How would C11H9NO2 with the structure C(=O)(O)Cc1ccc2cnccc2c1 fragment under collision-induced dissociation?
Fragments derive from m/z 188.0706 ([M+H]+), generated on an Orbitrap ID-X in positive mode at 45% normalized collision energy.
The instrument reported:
strong (>30%): 143.0730 [C10H9N+]
medium (5-30%): 142.0653 [C10H8N+] 144.0808 [C10H10N+] 170.0602 [C11H8NO+] 188.0707 [C11H10NO2+]
